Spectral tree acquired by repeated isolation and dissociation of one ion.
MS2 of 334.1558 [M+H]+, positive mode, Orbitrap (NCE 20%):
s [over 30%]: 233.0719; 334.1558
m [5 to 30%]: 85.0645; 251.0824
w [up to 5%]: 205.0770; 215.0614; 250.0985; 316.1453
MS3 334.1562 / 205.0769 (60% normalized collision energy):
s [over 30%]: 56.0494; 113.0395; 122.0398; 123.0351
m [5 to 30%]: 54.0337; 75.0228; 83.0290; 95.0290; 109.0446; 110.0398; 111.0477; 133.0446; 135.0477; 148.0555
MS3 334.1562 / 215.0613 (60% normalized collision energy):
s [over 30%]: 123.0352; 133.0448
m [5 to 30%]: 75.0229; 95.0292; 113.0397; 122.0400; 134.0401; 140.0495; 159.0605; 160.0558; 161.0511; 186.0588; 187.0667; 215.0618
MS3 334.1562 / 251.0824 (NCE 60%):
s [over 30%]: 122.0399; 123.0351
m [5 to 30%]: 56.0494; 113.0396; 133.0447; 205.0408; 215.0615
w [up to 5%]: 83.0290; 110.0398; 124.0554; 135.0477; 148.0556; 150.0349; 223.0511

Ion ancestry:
C17H21FN3O3+, minus C6H11NO2 gives C11H10FN2O+
C17H21FN3O3+, minus C5H13NO2 gives C12H8FN2O+
1. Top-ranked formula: C17H20FN3O3
2. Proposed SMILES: CCOc1cn(-c2ccc(F)cc2)nc1C(=O)NCC1CCCO1
